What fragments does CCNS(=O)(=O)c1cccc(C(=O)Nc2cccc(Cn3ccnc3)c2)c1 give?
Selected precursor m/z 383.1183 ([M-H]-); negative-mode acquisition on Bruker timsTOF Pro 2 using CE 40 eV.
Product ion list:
strong (>30%): 108.0136 [C2H6NO2S-] 198.0682 [C11H8N3O-]
medium (5-30%): 118.0303 [C7H4NO-] 383.1186 [C19H19N4O3S-] 184.0454 [C8H10NO2S-] 64.9704 [HO2S-]
weak (<5%): 275.1038 142.0550
